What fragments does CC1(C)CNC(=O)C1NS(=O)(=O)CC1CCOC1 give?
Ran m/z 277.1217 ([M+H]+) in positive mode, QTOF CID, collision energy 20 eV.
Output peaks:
**High** 149.0273 [C5H9O3S+]; 277.1222 [C11H21N2O4S+]
**Mid** 220.1006 [C9H18NO3S+]; 83.0500 [C5H7O+]; 141.1026; 129.1028 [C6H13N2O+]; 175.0542 [C6H11N2O2S+]; 85.0656 [C5H9O+]
**Low** 259.1124 [C11H19N2O3S+]; 101.1083 [C5H13N2+]; 72.0816 [C4H10N+]
